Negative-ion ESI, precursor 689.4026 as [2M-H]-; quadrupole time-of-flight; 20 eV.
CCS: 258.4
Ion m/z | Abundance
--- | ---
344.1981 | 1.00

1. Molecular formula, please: C19H27N3O3
2. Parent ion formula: C38H53N6O6-
3. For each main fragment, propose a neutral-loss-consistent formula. 344.1981 C19H26N3O3-
